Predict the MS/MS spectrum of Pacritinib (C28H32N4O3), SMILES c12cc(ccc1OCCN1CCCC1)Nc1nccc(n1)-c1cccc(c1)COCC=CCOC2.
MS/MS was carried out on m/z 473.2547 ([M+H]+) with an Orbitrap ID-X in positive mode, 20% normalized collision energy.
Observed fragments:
84.0802:3[C5H10N+] 96.0802:3[C6H10N+] 98.0959:10[C6H12N+] 473.2543:100[C28H33N4O3+]
